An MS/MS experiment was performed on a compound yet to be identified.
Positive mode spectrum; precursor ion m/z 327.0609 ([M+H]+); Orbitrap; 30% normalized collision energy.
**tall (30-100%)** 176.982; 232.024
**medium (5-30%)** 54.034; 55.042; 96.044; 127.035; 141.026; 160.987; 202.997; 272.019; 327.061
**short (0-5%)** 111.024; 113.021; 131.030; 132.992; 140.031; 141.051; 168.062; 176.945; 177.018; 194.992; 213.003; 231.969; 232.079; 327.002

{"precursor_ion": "C14H13F2N2O3S+", "formula": "C14H12F2N2O3S", "groups": "sulfonamide, benzene ring, pyridine, aryl fluoride", "smiles": "O=S(=O)(c1cc(F)cc(F)c1)N1CC(Oc2ccncc2)C1"}
